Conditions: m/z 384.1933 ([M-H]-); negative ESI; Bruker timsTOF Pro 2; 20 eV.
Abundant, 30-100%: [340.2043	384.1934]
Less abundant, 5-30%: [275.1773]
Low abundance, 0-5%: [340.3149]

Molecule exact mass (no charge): 385.2002. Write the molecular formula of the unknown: C21H27N3O4. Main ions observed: 340.2043 C20H26N3O2-. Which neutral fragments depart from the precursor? CO2 (carbon dioxide) to 340.2043. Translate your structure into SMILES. COCCC1(CNC(=O)c2ccc(-n3ncc(C(=O)O)c3C)cc2)CCCC1.
